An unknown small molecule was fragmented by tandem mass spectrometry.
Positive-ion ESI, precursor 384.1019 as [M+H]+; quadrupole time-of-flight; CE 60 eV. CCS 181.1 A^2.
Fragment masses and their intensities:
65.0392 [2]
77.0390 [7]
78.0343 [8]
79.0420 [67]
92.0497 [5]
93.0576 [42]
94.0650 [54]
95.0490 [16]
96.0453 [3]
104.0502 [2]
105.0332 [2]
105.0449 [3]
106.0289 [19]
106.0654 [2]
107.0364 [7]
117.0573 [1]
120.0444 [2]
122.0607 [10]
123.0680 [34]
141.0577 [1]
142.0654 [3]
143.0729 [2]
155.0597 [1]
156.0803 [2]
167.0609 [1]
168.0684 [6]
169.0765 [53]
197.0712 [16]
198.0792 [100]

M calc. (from [M+H]+): 384.1019 - 1.0073 = 383.0946 Da
Formula: C19H17N3O4S, +1.7 ppm, RDBE 13 (one of 147 candidates at 10 ppm).
What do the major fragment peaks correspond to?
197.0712 C12H9N2O+, loss of C7H9NO3S
169.0765 C11H9N2+, loss of C8H9NO4S
123.0680 C7H9NO+, loss of C12H9N2O3S
106.0289 C6H4NO+, loss of C13H14N2O3S
94.0650 C6H8N+, loss of C13H10N2O4S
93.0576 C6H7N+, loss of C13H11N2O4S
79.0420 C5H5N+, loss of C14H13N2O4S
Give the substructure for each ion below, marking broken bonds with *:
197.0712 *c1ccc(NC(=O)c2ccncc2)cc1
123.0680 *Nc1cccc(OC)c1
106.0289 *C(=O)c1ccncc1
79.0420 *c1ccncc1
Identity: N-{4-[(3-methoxyphenyl)sulfamoyl]phenyl}pyridine-4-carboxamide, C19H17N3O4S, structure COc1cccc(NS(=O)(=O)c2ccc(NC(=O)c3ccncc3)cc2)c1.
